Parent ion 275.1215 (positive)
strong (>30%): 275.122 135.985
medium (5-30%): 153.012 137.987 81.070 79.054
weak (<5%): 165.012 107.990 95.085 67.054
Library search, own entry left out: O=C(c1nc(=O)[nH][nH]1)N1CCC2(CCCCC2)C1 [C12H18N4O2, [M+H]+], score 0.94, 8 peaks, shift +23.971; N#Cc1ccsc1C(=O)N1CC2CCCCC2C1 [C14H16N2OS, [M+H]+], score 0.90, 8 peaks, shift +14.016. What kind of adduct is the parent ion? [M+H]+. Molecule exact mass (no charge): 274.1140. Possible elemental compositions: C15H18N2OS (+0.9 ppm), C12H16F2N2O3 (+4.8 ppm), C13H23O2PS (-5.2 ppm), C10H18F4N2S (+5.6 ppm), C9H20F2N2O3S (-7.5 ppm); 26 CHNOPSFCl formulas within 10 ppm. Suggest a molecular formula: C15H18N2OS. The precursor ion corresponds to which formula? C15H19N2OS+. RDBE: 8. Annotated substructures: amide; nitrile; pyrrolidine; thiophene. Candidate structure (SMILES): C1CCCC2(C1)CCN(C(=O)c1sccc1C#N)C2. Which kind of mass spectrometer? Bruker timsTOF Pro 2. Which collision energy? 20/40/60 eV combined. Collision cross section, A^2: 163.4.
